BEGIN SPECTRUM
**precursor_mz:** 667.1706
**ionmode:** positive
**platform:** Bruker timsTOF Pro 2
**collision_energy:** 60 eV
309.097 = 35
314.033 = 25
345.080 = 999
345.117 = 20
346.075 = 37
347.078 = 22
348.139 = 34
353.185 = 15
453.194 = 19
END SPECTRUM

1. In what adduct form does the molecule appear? [2M+Na]+
2. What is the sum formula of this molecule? C16H19ClN2OS
